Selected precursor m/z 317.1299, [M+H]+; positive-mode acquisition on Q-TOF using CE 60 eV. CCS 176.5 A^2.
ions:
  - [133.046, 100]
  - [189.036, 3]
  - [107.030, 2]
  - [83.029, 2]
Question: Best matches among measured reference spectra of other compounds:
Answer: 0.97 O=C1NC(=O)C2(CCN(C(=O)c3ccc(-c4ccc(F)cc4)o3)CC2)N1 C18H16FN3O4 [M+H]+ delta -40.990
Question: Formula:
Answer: C17H17FN2O3
Question: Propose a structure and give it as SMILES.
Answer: CC(=O)N1CCN(C(=O)c2ccc(-c3ccc(F)cc3)o2)CC1
